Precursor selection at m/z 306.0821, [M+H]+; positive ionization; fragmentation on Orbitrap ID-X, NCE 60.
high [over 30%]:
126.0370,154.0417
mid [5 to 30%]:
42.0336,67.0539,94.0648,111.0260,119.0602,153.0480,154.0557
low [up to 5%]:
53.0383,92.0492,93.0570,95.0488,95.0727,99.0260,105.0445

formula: C15H16ClN3S
smiles: c1(C(C)=NNc2nc3c(s2)CCCC3)ccc(Cl)cc1
